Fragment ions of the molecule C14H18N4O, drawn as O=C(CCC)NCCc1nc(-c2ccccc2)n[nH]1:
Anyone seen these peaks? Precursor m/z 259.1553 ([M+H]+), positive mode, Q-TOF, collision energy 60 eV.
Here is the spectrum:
65.0392 4
69.0451 5
77.0388 49
91.0548 10
92.0500 22
104.0502 100
115.0553 4
119.0612 25
143.0736 9
159.0792 4
160.0873 11
172.0875 44
